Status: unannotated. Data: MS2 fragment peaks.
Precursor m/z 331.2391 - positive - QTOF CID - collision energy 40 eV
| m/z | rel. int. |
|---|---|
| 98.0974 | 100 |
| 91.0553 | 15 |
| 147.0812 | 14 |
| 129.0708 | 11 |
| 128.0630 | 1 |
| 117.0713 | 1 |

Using [M+H]+, the arithmetic 331.2391 - 1.0073 gives 330.2318 Da for M.
13 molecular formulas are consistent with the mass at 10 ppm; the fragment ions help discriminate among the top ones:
C17H31FN2O3 -0.1 ppm, 100%
C13H30N8S +1.2 ppm, 91%
C20H30N2O2 +3.3 ppm, 100%
Tied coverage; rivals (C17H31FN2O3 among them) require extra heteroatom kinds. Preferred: C20H30N2O2, +3.3 ppm, RDBE 7.
Explained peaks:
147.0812 C10H11O+, loss of C10H20N2O
129.0708 C10H9+, loss of C10H22N2O2
98.0974 C6H12N+, loss of C14H19NO2
91.0553 C7H7+, loss of C13H24N2O2; benzyl/tropylium
Observed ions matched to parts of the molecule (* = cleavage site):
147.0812 *C(=O)CCCc1ccccc1
98.0974 *CC1CCN(*)CC1
91.0553 *Cc1ccccc1
These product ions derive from O=C(CCCc1ccccc1)N1CCC(CN2CCOCC2)CC1, molecular formula C20H30N2O2.
